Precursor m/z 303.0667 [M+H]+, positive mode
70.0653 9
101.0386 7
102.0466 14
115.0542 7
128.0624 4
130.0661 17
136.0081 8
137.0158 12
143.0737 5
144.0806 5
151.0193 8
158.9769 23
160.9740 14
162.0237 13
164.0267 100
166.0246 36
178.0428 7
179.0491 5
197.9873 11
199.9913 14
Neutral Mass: 302.0589
Candidate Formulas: C6H16Cl2N8S (-0.5 ppm), C13H16Cl2N2O2 (+1.8 ppm), C10H17Cl2FN2O3 (-2.0 ppm), C14H16F2OS2 (-5.4 ppm); 66 CHNOPSFCl formulas within 10 ppm
Formula: C13H16Cl2N2O2
Smiles: CC(C(N)=O)N1CCOC(c2ccc(Cl)c(Cl)c2)C1
Instrument: Bruker timsTOF Pro 2
Collision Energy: 60 eV
Ccs: 172.3
